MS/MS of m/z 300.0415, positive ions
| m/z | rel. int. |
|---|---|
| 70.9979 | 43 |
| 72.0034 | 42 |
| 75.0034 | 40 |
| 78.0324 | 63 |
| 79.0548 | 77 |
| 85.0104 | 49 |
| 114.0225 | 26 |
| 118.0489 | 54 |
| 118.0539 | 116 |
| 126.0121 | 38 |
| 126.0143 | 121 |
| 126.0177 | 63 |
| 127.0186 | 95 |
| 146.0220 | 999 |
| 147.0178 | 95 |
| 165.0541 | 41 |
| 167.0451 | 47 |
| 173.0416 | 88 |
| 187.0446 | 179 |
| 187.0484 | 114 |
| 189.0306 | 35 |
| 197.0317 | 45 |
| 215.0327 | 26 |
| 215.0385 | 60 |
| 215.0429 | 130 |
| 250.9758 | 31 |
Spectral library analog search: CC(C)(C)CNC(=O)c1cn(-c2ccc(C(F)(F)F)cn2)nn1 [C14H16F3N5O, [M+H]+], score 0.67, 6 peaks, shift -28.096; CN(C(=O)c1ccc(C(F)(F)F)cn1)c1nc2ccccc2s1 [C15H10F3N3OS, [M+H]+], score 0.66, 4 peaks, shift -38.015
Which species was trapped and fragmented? [M+H-CH3OH]+
Molecular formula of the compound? C13H12F3N3O2S
Rings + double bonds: 8
Write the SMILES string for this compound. COCc1nc(C)c(C(=O)Nc2cc(C(F)(F)F)ccn2)s1
Which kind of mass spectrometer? Bruker timsTOF Pro 2
Which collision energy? 60 eV
CCS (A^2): 178.5
